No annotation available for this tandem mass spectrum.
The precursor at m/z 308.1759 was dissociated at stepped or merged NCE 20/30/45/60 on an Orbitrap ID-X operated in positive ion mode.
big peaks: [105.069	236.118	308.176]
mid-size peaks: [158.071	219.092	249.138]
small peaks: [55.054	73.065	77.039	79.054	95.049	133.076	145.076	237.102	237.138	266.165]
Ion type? [M+H]+. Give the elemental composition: C19H21N3O. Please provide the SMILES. Cc1ccc2nc(NC(C)(C)CO)nc(-c3ccccc3)c2c1.
